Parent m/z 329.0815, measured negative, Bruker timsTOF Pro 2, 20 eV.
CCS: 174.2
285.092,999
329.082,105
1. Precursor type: [M-H]-
2. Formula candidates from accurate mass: C13H18N2O6S (+0.7 ppm), C11H20F2N2O3S2 (+1.3 ppm), C10H16F6O5 (-4.3 ppm), C19H13F3O2 (+6.1 ppm), C15H20FO3PS (+10.0 ppm); 83 CHNOPSFCl formulas within 10 ppm
3. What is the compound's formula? C13H18N2O6S
4. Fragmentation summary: 285.092 C12H17N2O4S-
5. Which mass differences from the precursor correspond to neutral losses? CO2 (carbon dioxide) to 285.092
6. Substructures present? carboxylic acid; sulfonamide; pyridine
7. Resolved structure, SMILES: C1(OCC(C)NS(=O)(=O)c2ccc(C(=O)O)nc2)CCOC1
8. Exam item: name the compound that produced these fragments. 5-{[1-(oxolan-3-yloxy)propan-2-yl]sulfamoyl}pyridine-2-carboxylic acid
